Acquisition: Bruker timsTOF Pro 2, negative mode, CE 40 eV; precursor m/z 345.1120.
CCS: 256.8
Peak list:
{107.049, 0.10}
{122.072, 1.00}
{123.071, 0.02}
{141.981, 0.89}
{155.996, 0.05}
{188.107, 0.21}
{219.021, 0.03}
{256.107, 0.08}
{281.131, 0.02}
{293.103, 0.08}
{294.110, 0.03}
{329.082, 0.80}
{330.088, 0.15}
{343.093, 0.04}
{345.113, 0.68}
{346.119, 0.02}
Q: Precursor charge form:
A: [M-H]-
Q: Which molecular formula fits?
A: C17H19ClN4O2
Q: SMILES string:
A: Cn1cc(Cl)c(NC(=O)c2cccc(C(=O)N3CCCCC3)c2)n1
Q: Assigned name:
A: N-(4-chloro-1-methyl-1H-pyrazol-3-yl)-3-(piperidine-1-carbonyl)benzamide
